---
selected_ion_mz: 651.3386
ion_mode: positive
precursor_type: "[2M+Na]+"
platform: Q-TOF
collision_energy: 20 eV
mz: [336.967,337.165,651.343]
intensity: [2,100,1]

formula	C17H22N4O2
